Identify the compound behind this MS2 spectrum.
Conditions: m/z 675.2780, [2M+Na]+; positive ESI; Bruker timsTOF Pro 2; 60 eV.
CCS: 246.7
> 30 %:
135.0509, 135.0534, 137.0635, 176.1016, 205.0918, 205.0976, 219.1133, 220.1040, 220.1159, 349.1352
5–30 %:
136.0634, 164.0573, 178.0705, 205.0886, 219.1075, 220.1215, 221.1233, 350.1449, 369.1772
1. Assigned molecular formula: C16H20F2N2O3
2. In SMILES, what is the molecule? CC(C)C(Oc1ccc(F)cc1F)C(=O)N1CCC(C(N)=O)C1
3. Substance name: 1-[2-(2,4-difluorophenoxy)-3-methylbutanoyl]pyrrolidine-3-carboxamide
